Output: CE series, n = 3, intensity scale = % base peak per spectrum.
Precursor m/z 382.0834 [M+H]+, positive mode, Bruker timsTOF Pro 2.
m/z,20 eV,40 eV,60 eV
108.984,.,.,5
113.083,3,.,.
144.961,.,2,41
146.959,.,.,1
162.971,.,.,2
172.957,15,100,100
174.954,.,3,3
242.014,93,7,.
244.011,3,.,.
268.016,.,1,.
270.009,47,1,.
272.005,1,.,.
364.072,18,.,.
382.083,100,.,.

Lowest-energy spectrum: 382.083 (C16H18Cl2N5O2+) on top. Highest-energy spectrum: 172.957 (C7H3Cl2O+) on top.
Base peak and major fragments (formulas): 364.072 C16H16Cl2N5O+, 270.009 C12H10Cl2NO2+, 242.014 C11H10Cl2NO+, 172.957 C7H3Cl2O+, 144.961 C6H3Cl2+
Chemical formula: C16H17Cl2N5O2
What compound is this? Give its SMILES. Cn1cnnc1CNC(=O)C1CCCN1C(=O)c1ccc(Cl)c(Cl)c1
